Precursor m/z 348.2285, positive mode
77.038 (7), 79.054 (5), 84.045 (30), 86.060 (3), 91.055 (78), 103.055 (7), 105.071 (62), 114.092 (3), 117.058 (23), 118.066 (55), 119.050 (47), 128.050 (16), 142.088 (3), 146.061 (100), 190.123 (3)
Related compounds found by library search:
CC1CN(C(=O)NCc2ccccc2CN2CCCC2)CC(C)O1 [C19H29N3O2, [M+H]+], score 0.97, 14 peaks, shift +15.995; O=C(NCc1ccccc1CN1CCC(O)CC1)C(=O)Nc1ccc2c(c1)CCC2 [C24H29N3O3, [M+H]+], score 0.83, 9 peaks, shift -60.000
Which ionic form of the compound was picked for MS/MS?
[M+H]+
If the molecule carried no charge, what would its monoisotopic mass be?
347.2209
Formulas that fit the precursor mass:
C19H29N3O3 (+1.0 ppm), C19H32ClF2N (+6.0 ppm), C17H26FN7 (-6.2 ppm), C14H27F2N7O (-9.5 ppm); 18 CHNOPSFCl formulas within 10 ppm
Formula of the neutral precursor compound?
C19H29N3O3
Which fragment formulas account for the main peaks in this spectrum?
146.061 C9H8NO+; 128.050 C9H6N+; 119.050 C8H7O+; 118.066 C8H8N+; 117.058 C8H7N+; 105.071 C8H9+; 91.055 C7H7+; 84.045 C4H6NO+
Output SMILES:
CC1CN(C(=O)NCc2ccccc2CN2CCOCC2)CC(C)O1
Chemical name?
2,6-dimethyl-N-({2-[(morpholin-4-yl)methyl]phenyl}methyl)morpholine-4-carboxamide
Instrument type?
Bruker timsTOF Pro 2
Energy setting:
60 eV
Collision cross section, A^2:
185.3
